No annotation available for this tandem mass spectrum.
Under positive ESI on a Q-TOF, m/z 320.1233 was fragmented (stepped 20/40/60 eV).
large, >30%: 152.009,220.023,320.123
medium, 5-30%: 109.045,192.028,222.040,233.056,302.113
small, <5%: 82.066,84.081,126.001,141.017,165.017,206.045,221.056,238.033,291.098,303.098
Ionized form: [M+H]+
Assigned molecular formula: C16H18FN3OS
Which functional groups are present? amide, primary amine, benzene ring, pyrrolidine, thiazole, aryl fluoride
SMILES: C(c1nc(C(=O)N2CCC(CN)C2)cs1)c1ccccc1F
Which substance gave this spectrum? 1-(1-{2-[(2-fluorophenyl)methyl]-1,3-thiazole-4-carbonyl}pyrrolidin-3-yl)methanamine
